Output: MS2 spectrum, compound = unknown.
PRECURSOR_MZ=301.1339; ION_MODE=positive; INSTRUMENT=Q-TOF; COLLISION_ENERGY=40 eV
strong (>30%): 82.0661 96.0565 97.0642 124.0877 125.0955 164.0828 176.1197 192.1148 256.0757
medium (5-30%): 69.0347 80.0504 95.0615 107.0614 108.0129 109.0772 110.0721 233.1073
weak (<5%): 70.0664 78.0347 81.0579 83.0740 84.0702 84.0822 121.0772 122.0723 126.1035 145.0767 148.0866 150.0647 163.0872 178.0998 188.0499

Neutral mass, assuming [M+H]+: 301.1339 - 1.0073 = 300.1266 Da.
Accurate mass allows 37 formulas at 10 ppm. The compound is C12H20N4O3S (+3.4 ppm, 5 rings plus double bonds).
Assign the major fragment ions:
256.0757 C10H14N3O3S+, loss of dimethylamine or ethylamine (C2H7N)
176.1197 C10H14N3+, loss of C2H7NO3S
164.0828 C8H10N3O+, loss of C4H11NO2S
124.0877 C6H10N3+, loss of C6H11NO3S
82.0661 C5H8N+, loss of C7H13N3O3S
Proposed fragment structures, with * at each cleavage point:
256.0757 *S(=O)(=O)N1CCCC(c2noc(C3CC3)n2)C1
82.0661 *C1CCCN(*)C1
Correct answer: CN(C)S(=O)(=O)N1CCCC(c2noc(C3CC3)n2)C1 with formula C12H20N4O3S
Stereochemistry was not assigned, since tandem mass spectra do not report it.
